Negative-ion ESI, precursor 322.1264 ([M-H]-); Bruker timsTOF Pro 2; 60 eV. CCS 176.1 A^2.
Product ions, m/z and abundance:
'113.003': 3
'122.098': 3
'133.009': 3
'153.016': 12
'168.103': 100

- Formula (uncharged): C17H19F2NO3
- SMILES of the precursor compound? O=C(O)C1CC2CCCCC2N1C(=O)Cc1cc(F)ccc1F
- Identify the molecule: 1-[2-(2,5-difluorophenyl)acetyl]-octahydro-1H-indole-2-carboxylic acid
